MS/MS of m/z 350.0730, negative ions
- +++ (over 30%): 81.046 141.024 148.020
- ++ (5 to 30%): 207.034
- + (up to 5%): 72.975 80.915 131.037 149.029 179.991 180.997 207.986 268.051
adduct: [M-H]-
formula: C14H14FN5O3S
fragments: 141.024 C4H5N4S-
rdbe: 10
smiles: COC(=O)c1cc(NC(=O)CSc2nnnn2C2CC2)ccc1F
instrument: Bruker timsTOF Pro 2
collision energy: 40 eV
ccs: 179.7
